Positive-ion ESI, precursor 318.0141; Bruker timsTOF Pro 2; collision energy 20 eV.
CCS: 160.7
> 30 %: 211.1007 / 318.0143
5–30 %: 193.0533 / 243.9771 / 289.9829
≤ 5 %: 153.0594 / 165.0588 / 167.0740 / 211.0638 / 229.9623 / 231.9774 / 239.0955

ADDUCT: [M+H]+
PRECURSOR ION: C12H14BrFNO3+
FRAGMENTS: 289.9829 C10H10BrFNO3+, 211.1007 C11H14FNO2+, 193.0533 C10H8FNO2+
NEUTRAL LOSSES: C2H4 (ethylene) to 289.9829
FORMULA: C12H13BrFNO3
SMILES: CCOCC(=O)N1CCOc2cc(F)c(Br)cc21
NAME: 1-(6-bromo-7-fluoro-3,4-dihydro-2H-1,4-benzoxazin-4-yl)-2-ethoxyethan-1-one
